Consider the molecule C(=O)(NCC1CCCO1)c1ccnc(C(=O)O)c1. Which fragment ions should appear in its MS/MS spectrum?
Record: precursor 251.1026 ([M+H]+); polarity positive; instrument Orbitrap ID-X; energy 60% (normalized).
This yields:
{55.054, 25};{67.054, 35};{71.049, 69};{78.033, 100};{84.057, 33};{96.044, 35};{106.028, 79};{108.044, 28}
